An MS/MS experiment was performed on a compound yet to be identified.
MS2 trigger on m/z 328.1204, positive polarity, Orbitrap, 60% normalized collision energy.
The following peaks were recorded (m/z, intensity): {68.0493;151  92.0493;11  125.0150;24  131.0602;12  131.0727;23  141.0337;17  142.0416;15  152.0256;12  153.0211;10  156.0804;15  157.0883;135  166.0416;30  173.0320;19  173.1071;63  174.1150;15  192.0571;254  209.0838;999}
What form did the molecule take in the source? [M+H]+
Molecular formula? C18H18ClN3O
Predicted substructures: urea; benzene ring; aryl chloride
Give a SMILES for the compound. O=C(Nc1ccccc1)N(C1=NCCC1)c1ccc(C)c(Cl)c1
